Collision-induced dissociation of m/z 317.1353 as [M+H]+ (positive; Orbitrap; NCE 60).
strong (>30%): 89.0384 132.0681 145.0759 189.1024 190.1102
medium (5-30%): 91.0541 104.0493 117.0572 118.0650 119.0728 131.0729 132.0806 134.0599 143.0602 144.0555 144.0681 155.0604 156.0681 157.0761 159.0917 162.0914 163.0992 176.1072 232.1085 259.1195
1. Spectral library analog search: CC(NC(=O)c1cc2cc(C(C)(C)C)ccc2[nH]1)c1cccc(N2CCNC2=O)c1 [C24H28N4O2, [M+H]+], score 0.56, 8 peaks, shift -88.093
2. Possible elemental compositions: C12H18F2N6S (-0.5 ppm), C14H16N6O3 (-1.2 ppm), C22H20S (-1.7 ppm), C16H19F3O3 (-1.9 ppm), C11H17FN6O4 (-4.8 ppm); 25 CHNOPSFCl formulas within 5 ppm
3. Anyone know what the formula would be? C14H16N6O3
4. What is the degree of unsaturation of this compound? 10
5. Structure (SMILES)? Nc1nonc1C(=O)NN=Cc1ccc(N2CCOCC2)cc1
6. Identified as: 4-amino-N'-[4-(4-morpholinyl)benzylidene]-1,2,5-oxadiazole-3-carbohydrazide
